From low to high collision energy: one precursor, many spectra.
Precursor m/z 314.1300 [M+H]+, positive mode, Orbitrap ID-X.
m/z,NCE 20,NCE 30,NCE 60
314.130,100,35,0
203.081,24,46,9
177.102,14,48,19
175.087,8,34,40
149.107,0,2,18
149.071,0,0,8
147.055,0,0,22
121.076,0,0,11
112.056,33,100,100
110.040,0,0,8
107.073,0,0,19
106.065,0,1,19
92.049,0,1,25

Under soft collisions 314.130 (C17H17FN3O2+) leads; under hard collisions 112.056 (C6H7FN+) leads.
{"formula": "C17H16FN3O2", "smiles": "CCN1C(=O)Cc2cc(NC(=O)Nc3ccc(F)cc3)ccc21"}
